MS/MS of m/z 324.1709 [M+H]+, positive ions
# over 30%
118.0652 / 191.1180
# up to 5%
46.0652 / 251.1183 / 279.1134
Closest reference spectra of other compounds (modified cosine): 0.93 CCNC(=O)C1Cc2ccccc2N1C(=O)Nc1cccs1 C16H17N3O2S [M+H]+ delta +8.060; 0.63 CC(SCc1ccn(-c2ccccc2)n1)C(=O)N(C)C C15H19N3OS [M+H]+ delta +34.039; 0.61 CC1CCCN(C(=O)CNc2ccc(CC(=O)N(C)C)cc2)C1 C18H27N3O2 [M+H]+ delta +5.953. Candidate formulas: C11H23ClFN7O (-0.1 ppm), C19H21N3O2 (+0.8 ppm), C12H21N9S (-1.4 ppm), C17H26NO3P (-4.4 ppm); 16 CHNOPSFCl formulas within 5 ppm. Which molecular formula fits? C19H21N3O2. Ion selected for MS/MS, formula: C19H22N3O2+. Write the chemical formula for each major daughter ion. 251.1183 C16H15N2O+; 191.1180 C11H15N2O+; 118.0652 C8H8N+; 46.0652 C2H8N+. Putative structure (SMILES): CCNC(=O)C1Cc2ccccc2N1C(=O)NCc1ccccc1. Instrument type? Orbitrap ID-X. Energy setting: NCE 20%.
